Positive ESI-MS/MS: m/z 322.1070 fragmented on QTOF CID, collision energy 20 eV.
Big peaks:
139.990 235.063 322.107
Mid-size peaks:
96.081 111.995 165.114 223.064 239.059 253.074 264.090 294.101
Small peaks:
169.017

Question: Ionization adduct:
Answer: [M+H]+
Question: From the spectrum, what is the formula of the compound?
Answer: C14H16ClN5O2
Question: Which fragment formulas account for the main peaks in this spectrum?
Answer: 235.063 C12H12ClN2O+; 223.064 C11H12ClN2O+; 165.114 C8H13N4+; 139.990 C6H3ClNO+; 111.995 C5H3ClN+
Question: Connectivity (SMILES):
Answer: O=C(c1ccc(Cl)cn1)N1CCCC(O)(Cn2ccnn2)C1
